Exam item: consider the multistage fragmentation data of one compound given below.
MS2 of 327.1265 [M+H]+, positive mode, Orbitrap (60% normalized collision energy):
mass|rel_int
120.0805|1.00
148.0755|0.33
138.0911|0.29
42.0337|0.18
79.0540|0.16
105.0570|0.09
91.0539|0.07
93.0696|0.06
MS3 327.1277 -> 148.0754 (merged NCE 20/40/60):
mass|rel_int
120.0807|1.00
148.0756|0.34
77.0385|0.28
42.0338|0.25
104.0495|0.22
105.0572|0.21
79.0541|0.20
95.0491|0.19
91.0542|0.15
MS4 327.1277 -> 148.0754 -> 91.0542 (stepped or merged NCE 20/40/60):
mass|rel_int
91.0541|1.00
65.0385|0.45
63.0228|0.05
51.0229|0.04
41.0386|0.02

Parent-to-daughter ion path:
C17H19N4OS+ -(C8H9N3S)-> C9H10NO+ -(C2H3NO)-> C7H7+
- Formula: C17H18N4OS
- Resolved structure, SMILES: c1(-c2cc(NC(=O)c3cccc(N(C)C)c3)c(C)s2)ccn[nH]1
- What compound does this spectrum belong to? 3-(DIMETHYLAMINO)-N-[2-METHYL-5-(1H-PYRAZOL-5-YL)THIOPHEN-3-YL]BENZAMIDE
